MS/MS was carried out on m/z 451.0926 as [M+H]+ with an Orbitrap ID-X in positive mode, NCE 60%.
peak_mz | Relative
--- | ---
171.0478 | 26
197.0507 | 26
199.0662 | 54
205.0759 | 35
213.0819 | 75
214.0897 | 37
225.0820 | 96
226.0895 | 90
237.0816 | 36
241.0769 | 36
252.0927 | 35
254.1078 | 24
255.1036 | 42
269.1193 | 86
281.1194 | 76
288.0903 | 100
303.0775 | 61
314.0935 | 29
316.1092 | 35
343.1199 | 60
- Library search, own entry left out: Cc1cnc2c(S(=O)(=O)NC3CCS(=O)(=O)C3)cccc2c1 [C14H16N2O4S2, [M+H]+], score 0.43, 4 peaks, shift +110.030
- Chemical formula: C17H16FN6O6P
- Canonical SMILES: Cn1nnc(-c2ccc(-c3ccc(N4CC(COP(=O)(O)O)OC4=O)cc3F)cn2)n1
- Give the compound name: Tedizolid phosphate
